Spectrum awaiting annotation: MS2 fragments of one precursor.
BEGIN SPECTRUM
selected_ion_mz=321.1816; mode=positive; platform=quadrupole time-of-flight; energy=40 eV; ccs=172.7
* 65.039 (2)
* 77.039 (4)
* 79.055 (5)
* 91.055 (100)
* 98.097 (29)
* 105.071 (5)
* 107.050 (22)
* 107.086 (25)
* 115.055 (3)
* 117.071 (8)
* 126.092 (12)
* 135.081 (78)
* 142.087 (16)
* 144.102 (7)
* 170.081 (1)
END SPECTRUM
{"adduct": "[M+H]+", "formula": "C17H24N2O4", "smiles": "CCOc1ccccc1CNC(=O)N1CCC(C)C(C(=O)O)C1"}
